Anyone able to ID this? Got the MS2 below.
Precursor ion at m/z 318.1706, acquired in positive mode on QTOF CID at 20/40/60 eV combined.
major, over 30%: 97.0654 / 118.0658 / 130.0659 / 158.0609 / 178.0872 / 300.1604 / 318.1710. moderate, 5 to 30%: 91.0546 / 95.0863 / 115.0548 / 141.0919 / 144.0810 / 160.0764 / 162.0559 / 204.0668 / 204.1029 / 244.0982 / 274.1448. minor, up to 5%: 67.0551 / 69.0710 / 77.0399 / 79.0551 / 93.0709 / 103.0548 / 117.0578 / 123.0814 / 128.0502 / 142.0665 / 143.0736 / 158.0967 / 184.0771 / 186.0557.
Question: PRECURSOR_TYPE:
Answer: [M+H]+
Question: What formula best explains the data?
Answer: C18H23NO4
Question: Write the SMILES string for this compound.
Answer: O=C(O)CC1CN(C(=O)C2C(C)OC(C)C2C)c2ccccc21
Question: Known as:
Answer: 2-[1-(2,4,5-trimethyloxolane-3-carbonyl)-2,3-dihydro-1H-indol-3-yl]acetic acid
